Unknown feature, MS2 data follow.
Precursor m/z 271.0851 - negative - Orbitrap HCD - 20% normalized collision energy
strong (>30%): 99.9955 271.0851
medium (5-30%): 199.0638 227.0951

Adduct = [M-H]-
Precursor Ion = C12H16ClN2O3-
Fragments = 227.0951 C11H16ClN2O-, 199.0638 C9H12ClN2O-, 99.9955 C4H3ClN-
Formula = C12H17ClN2O3
Rdbe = 5
Groups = carboxylic acid; amide; aryl chloride
Smiles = CC(C)C(NC(=O)c1cc(Cl)cn1CC)C(=O)O
